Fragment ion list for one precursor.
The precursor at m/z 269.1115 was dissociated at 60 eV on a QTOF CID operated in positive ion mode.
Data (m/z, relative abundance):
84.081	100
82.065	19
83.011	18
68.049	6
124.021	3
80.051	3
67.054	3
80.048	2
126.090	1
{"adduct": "[M+H]+", "formula": "C10H15F3N2O3", "smiles": "C1(NC(=O)OCC(F)(F)F)CCN(C(C)=O)CC1"}
